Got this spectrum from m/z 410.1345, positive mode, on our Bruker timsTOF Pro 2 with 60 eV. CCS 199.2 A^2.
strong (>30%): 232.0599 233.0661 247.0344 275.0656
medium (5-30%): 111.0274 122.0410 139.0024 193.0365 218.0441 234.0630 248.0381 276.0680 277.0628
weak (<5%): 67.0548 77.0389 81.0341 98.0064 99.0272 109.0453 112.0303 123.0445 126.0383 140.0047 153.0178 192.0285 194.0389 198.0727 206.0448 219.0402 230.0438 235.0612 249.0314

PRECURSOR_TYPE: [M+H]+. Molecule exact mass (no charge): 409.1260. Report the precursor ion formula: C22H21FN3O2S+. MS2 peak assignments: 275.0656 C14H12FN2OS+, 247.0344 C12H8FN2OS+, 232.0599 C13H11FNS+, 219.0402 C11H8FN2S+, 218.0441 C12H9FNS+, 98.0064 C4H4NS+, 77.0389 C6H5+. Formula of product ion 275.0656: C14H12FN2OS+. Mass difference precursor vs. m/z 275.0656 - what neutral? C8H9NO. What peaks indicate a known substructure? 77.0389 = phenyl. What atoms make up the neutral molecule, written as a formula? C22H20FN3O2S. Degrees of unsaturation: 14. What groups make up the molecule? urea, benzene ring, furan, thiazole, aryl fluoride, alkyne. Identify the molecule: 3-[2-(4-fluorophenyl)-4,5,6,7-tetrahydro-1,3-benzothiazol-7-yl]-1-[(furan-2-yl)methyl]-1-(prop-2-yn-1-yl)urea. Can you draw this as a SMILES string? C#CCN(Cc1ccco1)C(=O)NC1CCCc2nc(-c3ccc(F)cc3)sc21.
